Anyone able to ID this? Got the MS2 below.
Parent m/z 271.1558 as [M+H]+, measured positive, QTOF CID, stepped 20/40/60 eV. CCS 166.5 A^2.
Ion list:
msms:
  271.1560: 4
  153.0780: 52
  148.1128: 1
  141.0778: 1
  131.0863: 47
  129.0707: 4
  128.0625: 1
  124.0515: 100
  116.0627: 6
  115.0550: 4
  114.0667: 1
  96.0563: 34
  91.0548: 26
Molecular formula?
C15H18N4O
Best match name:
2-(3-methyl-1H-1,2,4-triazol-5-yl)-1-(3-methyl-2-phenylazetidin-1-yl)ethan-1-one
Canonical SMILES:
Cc1n[nH]c(CC(=O)N2CC(C)C2c2ccccc2)n1
